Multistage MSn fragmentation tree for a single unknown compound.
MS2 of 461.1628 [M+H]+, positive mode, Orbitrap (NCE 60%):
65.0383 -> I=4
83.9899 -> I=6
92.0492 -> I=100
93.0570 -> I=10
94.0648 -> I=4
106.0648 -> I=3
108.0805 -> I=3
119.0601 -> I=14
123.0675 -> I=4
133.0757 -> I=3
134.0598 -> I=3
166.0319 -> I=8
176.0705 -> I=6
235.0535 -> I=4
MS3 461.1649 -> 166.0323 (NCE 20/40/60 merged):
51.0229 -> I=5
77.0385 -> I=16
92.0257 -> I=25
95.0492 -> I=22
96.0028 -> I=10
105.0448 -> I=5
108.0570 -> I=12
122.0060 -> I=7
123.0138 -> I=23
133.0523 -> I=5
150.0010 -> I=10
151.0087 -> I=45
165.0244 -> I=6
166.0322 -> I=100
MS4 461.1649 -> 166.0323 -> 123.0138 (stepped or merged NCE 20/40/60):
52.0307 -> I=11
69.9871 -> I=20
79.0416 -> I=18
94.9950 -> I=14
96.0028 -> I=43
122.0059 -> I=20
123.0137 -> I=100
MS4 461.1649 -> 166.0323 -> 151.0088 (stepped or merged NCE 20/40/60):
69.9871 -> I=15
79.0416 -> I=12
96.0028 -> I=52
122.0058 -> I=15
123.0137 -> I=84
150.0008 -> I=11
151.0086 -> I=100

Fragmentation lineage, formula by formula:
C25H25N4O3S+ -(C17H17N3O2)-> C8H8NOS+ -(C2H3O)-> C6H5NS+
C25H25N4O3S+ -(C17H17N3O2)-> C8H8NOS+ -(CH3)-> C7H5NOS+
Molecular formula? C25H24N4O3S
Assigned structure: S=C1N(c2ccc(OC)cc2)C(=O)C(CC(=O)Nc2cccc(C)c2)N1Cc1ccncc1
